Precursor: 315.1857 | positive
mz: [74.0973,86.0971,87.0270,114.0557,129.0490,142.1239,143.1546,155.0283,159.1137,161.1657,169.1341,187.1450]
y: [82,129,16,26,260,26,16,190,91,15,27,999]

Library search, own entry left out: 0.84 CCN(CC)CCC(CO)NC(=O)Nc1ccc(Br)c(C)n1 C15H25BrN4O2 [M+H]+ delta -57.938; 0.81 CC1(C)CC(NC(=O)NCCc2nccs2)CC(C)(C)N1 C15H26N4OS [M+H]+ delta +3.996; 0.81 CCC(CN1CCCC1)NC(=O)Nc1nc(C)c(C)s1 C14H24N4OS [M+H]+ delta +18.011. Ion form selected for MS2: [M+H]+. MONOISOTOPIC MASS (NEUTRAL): 314.1776. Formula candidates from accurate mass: C14H23F5N2 (+0.9 ppm), C14H26N4O2S (+2.5 ppm), C16H24F2N2O2 (-6.9 ppm), C16H27ClN2O2 (+7.4 ppm); 22 CHNOPSFCl formulas within 10 ppm. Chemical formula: C14H26N4O2S. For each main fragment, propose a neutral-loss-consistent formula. 187.1450 C9H19N2O2+; 159.1137 C7H15N2O2+; 155.0283 C6H7N2OS+; 129.0490 C5H9N2S+; 86.0971 C5H12N+. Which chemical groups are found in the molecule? alcohol, tertiary amine, urea, thiazole. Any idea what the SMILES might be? CCN(CC)CCC(CO)NC(=O)Nc1nc(C)c(C)s1. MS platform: Bruker timsTOF Pro 2. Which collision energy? 40 eV. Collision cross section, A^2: 176.2.
